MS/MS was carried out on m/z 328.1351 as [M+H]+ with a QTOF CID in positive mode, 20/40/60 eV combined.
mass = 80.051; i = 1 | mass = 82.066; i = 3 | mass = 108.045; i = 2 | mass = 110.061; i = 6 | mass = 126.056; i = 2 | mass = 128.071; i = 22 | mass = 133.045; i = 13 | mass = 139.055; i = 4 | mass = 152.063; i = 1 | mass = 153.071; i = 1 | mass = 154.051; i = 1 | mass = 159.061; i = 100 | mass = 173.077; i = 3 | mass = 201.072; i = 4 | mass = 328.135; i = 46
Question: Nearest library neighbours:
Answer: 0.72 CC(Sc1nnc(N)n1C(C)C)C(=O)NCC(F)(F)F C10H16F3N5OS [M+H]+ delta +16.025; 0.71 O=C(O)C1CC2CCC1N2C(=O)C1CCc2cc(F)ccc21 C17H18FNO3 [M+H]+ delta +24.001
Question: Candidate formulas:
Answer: C10H21N3O9 (+0.1 ppm), C19H18FNO3 (+2.3 ppm), C10H23FN5O2PS (-4.9 ppm), C22H17NO2 (+5.8 ppm), C12H23FNO6P (+9.5 ppm); 47 CHNOPSFCl formulas within 10 ppm
Question: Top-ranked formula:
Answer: C19H18FNO3
Question: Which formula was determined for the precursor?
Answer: C19H19FNO3+
Question: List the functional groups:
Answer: carboxylic acid, amide, benzene ring, piperidine, pyrrolidine, aryl fluoride
Question: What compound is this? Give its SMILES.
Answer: O=C(O)C1C2CN(C(=O)CCc3ccc(F)c4ccccc34)CC21
